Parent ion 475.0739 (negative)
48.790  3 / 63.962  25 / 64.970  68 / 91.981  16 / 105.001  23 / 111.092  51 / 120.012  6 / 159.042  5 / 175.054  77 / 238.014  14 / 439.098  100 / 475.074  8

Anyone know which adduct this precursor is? [M+Cl]-. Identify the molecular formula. C17H23F3N2O4S2. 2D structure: O=S(=O)(Cc1ccc(C(F)(F)F)cc1)NCC1CCN(S(=O)(=O)C2CC2)CC1. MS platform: Orbitrap ID-X. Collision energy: stepped or merged NCE 15/20/60.
